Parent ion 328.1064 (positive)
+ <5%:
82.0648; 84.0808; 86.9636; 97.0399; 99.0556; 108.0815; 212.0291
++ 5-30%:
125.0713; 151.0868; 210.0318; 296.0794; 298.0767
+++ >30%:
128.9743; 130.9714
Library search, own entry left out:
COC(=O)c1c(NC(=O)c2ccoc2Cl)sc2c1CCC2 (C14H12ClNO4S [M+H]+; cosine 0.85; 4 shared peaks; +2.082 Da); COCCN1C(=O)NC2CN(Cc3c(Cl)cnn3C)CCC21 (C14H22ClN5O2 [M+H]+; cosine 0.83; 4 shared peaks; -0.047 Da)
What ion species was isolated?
[M+H]+
Which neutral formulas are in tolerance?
C10H19FN3O6P (-1.3 ppm), C14H18ClN3O4 (+1.7 ppm), C11H19ClFN3O5 (-1.8 ppm), C13H18N3O5P (+2.2 ppm), C14H21Cl2F2NO (+7.0 ppm); 59 CHNOPSFCl formulas within 10 ppm
Give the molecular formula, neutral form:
C14H18ClN3O4
Note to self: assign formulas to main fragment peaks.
296.0794 C13H15ClN3O3+, 210.0318 C10H9ClNO2+, 151.0868 C8H11N2O+, 128.9743 C5H2ClO2+, 125.0713 C6H9N2O+
double_bond_equivalents:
7
Assigned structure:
COCCN1C(=O)NC2CN(C(=O)c3ccoc3Cl)CCC21
MS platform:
Bruker timsTOF Pro 2
CE:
40 eV
Collision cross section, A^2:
163.9
